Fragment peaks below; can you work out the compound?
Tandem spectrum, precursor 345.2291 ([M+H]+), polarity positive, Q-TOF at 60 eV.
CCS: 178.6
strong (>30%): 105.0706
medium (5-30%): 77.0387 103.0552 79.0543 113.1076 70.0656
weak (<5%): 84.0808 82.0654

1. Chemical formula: C19H28N4O2
2. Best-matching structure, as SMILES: CC(OC)c1noc(CN2CCCN(C(C)c3ccccc3)CC2)n1
